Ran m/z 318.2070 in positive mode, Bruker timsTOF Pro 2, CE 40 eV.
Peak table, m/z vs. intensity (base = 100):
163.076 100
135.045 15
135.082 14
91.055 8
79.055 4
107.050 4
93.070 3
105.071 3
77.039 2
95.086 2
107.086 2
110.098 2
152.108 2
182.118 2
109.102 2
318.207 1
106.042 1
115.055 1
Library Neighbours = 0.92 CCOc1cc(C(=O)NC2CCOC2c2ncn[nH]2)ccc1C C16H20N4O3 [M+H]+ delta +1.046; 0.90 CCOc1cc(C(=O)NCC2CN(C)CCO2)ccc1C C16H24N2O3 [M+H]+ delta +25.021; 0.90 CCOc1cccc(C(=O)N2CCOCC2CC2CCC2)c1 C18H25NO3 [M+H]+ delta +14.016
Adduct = [M+H]+
Neutral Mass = 317.1991
Candidate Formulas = C19H27NO3 (+2.0 ppm), C17H29F2NS (+2.7 ppm), C16H31NO3S (-8.6 ppm); 13 CHNOPSFCl formulas within 10 ppm
Formula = C19H27NO3
Fragments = 163.076 C10H11O2+; 135.082 C9H11O+; 135.045 C8H7O2+; 91.055 C7H7+; 79.055 C6H7+
Groups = amide; benzene ring; pyrrolidine
Smiles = CCOc1cc(C(=O)N2CCC(C3CCOCC3)C2)ccc1C
